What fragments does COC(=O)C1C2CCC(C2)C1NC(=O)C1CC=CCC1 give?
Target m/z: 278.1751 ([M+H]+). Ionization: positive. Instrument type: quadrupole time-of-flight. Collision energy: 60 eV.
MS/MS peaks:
strong (>30%): 77.039 [C6H5+] 79.054 [C6H7+] 81.070 [C6H9+] 93.034 [C6H5O+]
medium (5-30%): 65.039 [C5H5+] 67.055 [C5H7+] 72.045 [C3H6NO+] 91.055 [C7H7+] 93.070 [C7H9+] 96.045 [C5H6NO+] 110.060 [C6H8NO+] 121.065 [C8H9O+] 138.092 [C8H12NO+]
weak (<5%): 87.045 [C4H7O2+] 94.065 [C6H8N+] 110.097 [C7H12N+]
CCS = 166.8
